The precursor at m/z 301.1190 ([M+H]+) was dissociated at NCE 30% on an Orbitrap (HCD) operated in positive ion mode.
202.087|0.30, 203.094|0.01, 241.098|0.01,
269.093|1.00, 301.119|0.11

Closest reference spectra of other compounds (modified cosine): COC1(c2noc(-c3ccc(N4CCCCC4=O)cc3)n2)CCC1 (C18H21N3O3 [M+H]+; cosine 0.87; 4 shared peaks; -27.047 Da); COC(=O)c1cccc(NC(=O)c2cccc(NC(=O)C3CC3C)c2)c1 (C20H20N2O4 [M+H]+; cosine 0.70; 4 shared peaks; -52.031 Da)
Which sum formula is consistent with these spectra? C16H16N2O4
Precursor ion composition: C16H17N2O4+
MS2 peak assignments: 269.093 C15H13N2O3+; 202.087 C12H12NO2+
Which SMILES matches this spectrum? COC(=O)C1=C(N)OC2=C(C(=O)CCC2)C1c1cccnc1
Molecule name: methyl 2-amino-5-oxo-4-pyridin-3-yl-4,6,7,8-tetrahydrochromene-3-carboxylate
